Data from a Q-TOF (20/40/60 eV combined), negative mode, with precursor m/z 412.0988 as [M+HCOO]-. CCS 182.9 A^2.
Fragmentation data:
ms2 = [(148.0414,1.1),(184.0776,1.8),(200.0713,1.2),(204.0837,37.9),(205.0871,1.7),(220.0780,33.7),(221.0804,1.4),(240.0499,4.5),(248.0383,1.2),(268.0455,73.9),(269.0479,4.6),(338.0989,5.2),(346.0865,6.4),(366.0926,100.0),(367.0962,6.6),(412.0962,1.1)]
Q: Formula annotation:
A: C16H18FN3O4S
Q: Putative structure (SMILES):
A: O=C1CN(S(=O)(=O)c2ccc(C(=O)N3CCC=C(F)C3)cc2)CCN1
